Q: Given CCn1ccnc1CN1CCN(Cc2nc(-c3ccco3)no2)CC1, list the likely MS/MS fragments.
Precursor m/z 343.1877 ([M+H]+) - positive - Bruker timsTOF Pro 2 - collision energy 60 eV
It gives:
68.050[3] / 70.066[5] /
80.050[3] / 81.045[100] /
82.065[17] / 83.060[21] /
96.069[3] / 97.076[10] /
98.084[19] / 109.076[99] /
111.092[29] / 121.040[9]
CCS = 180.9
